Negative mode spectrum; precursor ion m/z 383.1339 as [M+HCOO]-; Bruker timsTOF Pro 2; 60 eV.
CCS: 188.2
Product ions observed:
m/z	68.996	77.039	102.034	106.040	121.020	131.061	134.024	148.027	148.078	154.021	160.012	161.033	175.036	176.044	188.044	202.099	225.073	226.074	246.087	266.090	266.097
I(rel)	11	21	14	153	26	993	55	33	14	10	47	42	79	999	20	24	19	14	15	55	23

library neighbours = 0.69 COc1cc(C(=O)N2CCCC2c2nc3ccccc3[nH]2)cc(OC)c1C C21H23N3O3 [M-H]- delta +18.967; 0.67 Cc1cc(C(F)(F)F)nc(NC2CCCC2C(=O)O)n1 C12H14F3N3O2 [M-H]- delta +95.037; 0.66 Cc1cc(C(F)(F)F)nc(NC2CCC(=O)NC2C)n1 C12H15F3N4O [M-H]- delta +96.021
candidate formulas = C16H17F3N4O (+0.7 ppm), C13H18F4N4O2 (-2.6 ppm), C14H22F3N2O2P (-4.1 ppm), C18H26O2S2 (-5.1 ppm), C18H20F2O4 (+8.1 ppm); 60 CHNOPSFCl formulas within 10 ppm
formula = C16H17F3N4O
precursor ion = C17H18F3N4O3-
fragments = 176.044 C6H5F3N3-, 131.061 C8H7N2-, 106.040 C5H4N3-
smiles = CCNC(=O)c1cccc(CNc2nc(C)cc(C(F)(F)F)n2)c1
name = N-ethyl-3-({[4-methyl-6-(trifluoromethyl)pyrimidin-2-yl]amino}methyl)benzamide
